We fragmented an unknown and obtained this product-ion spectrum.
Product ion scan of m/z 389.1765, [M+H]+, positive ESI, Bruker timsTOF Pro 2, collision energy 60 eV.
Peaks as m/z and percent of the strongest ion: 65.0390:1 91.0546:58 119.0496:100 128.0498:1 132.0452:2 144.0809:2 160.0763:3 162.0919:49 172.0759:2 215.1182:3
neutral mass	388.1681
precursor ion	C18H25N6O2S+
fragments	162.0919 C10H12NO+; 119.0496 C8H7O+; 91.0546 C7H7+
diagnostic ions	91.0546 = benzyl/tropylium
formula	C18H24N6O2S
rdbe	10
groups	amide, tertiary amine, benzene ring, piperazine
smiles	CN(C)Cc1ccccc1C(=O)N1CCN(CC(=O)Nc2nncs2)CC1
